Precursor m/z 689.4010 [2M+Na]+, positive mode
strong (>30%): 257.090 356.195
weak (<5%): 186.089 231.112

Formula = C18H27N3O3
Fragments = 356.195 C18H27N3NaO3+; 257.090 C12H14N2NaO3+; 231.112 C13H15N2O2+; 186.089 C10H13NNaO+
Smiles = CCOc1ccccc1NC(C)C(=O)NC(=O)NC1CCCCC1
Instrument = Bruker timsTOF Pro 2
Collision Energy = 40 eV
Ccs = 285.1
